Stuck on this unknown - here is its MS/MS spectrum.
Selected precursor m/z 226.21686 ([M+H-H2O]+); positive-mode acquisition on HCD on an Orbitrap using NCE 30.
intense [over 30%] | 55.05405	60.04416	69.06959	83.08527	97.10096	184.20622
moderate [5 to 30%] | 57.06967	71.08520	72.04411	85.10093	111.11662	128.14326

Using [M+H-H2O]+, the arithmetic 226.21686 + 17.0033 gives 243.2201 Da for M.
Within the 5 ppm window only C14H29NO2 is returned (error +1.3 ppm, RDBE 1).
Proposed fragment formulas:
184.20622 C12H26N+, loss of ketene (C2H2O)
97.10096 C7H13+, loss of C7H15NO
83.08527 C6H11+, loss of C8H17NO
72.04411 C3H6NO+, loss of C11H22
69.06959 C5H9+, loss of C9H19NO
60.04416 C2H6NO+, loss of C12H22
55.05405 C4H7+, loss of C10H21NO
Substructure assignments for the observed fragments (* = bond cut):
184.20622 *NCCCCCCCCCC(*)(C)C
72.04411 *CNC(C)=O
60.04416 *NC(C)=O
Class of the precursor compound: Organooxygen compounds / Alcohols and polyols
Confirmed: CC(=O)NCCCCCCCCCC(C)(C)O (C14H29NO2).
